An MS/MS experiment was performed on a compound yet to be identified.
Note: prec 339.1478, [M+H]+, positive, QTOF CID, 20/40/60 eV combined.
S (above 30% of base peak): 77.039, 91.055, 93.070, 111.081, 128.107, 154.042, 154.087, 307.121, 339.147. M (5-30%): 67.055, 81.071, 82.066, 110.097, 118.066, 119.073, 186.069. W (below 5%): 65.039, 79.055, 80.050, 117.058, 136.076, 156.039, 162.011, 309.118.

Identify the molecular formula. C17H23ClN2O3. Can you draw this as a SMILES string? COC(CNC(=O)N1C2CCC1C(CO)C2)c1cccc(Cl)c1. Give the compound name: N-[2-(3-chlorophenyl)-2-methoxyethyl]-2-(hydroxymethyl)-7-azabicyclo[2.2.1]heptane-7-carboxamide.
